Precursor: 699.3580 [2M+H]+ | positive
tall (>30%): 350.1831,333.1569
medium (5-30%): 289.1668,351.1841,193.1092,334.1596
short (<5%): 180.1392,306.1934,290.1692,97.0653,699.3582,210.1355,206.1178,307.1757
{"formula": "C16H23N5O4", "smiles": "CC1(C)CC1(C(=O)O)C(=O)N1CCC(n2cnc(C(N)=O)c2N)CC1", "instrument": "Bruker timsTOF Pro 2", "collision_energy": "20/40/60 eV combined", "ccs": "252.6"}
